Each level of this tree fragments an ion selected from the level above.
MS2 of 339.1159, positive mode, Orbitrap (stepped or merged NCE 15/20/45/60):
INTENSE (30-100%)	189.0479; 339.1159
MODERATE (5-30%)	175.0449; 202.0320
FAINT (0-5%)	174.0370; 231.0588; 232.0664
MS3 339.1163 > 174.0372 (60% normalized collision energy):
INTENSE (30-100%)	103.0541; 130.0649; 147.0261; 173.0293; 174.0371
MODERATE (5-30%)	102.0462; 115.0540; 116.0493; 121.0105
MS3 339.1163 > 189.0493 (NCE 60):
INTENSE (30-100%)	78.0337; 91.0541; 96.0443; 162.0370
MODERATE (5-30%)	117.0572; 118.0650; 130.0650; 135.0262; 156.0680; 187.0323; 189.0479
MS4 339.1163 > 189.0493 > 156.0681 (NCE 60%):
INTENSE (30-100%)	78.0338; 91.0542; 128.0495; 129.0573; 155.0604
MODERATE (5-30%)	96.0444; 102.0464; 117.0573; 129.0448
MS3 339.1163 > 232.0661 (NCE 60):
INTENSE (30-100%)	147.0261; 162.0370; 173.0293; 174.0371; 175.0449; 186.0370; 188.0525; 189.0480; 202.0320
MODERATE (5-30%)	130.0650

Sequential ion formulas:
C19H19N2O2S+ -(C9H11NO2)-> C10H8NS+
C19H19N2O2S+ -(C9H10O2)-> C10H9N2S+ -(HS)-> C10H8N2+
C19H19N2O2S+ -(C7H7O)-> C12H12N2OS+
1. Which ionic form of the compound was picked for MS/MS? [M+H]+
2. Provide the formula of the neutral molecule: C19H18N2O2S
3. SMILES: Cc1ccccc1OCC(=O)NCc1cncc(-c2ccsc2)c1
